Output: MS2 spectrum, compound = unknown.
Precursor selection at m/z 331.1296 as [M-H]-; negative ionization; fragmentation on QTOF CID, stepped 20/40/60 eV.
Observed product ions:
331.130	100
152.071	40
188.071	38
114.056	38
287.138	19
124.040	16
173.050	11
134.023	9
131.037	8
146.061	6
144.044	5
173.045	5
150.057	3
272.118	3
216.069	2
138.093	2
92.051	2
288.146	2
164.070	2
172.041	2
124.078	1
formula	C17H20N2O5
groups	carboxylic acid; amide; lactam; methoxy; benzene ring; pyrrolidine
smiles	C1CC(C(=O)O)N(C(=O)C2CC(=O)N(c3ccc(OC)cc3)C2)C1
